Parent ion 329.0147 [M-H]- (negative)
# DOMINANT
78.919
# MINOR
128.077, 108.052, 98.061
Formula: C12H15BrN2O4
Diagnostic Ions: 78.919 = bromide
Smiles: NC(=O)C1(CNC(=O)c2ccc(Br)o2)CCOCC1
Name: 4-{[(5-bromofuran-2-yl)formamido]methyl}oxane-4-carboxamide
Instrument: Bruker timsTOF Pro 2
Collision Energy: 60 eV
Ccs: 167.1
